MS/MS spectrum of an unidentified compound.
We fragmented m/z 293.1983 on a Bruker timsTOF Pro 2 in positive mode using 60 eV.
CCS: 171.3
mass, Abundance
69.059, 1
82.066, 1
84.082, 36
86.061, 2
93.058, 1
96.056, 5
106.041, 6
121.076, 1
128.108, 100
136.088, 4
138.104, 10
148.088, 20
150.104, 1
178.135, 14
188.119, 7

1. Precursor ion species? [M+H]+
2. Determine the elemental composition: C15H24N4O2
3. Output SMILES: CC(C)(C(=O)Nc1cc2n(n1)CCCC2)N1CCOCC1
4. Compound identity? 2-methyl-2-(morpholin-4-yl)-N-{4H,5H,6H,7H-pyrazolo[1,5-a]pyridin-2-yl}propanamide
